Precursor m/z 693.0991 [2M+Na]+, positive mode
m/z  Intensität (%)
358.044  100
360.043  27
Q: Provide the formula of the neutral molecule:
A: C16H14ClNO5
Q: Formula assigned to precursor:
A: C32H28Cl2N2NaO10+
Q: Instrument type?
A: Bruker timsTOF Pro 2
Q: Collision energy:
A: 40 eV
Q: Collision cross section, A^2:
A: 259.4
